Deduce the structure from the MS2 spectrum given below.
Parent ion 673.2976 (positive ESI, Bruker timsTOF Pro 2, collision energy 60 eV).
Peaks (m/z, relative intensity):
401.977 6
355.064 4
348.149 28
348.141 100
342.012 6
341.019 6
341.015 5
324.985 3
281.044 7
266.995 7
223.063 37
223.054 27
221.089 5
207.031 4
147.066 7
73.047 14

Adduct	[2M+Na]+
Neutral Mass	325.1539
Formula	C17H19N5O2
Groups	urea; pyridine; furan; pyrazole
Smiles	CCN(Cc1ccco1)C(=O)NCc1ccnc(-n2cccn2)c1
Name	3-ethyl-3-[(furan-2-yl)methyl]-1-{[2-(1H-pyrazol-1-yl)pyridin-4-yl]methyl}urea
